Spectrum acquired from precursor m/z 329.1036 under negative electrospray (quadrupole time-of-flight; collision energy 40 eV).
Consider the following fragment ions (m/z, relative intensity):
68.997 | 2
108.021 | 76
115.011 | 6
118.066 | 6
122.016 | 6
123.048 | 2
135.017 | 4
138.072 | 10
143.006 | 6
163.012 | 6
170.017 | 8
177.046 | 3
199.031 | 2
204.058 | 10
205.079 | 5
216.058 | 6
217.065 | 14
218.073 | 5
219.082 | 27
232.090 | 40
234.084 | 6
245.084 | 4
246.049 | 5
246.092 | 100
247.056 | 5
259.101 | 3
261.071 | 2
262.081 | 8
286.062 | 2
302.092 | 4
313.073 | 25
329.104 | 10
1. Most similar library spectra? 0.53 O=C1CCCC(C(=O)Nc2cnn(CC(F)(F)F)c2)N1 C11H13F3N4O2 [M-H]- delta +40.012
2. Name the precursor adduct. [M-H]-
3. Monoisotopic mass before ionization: 330.1104
4. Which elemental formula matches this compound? C14H14F4N4O
5. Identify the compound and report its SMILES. CN(C)c1ccc(C(=O)Nc2cnn(CC(F)(F)F)c2)cc1F
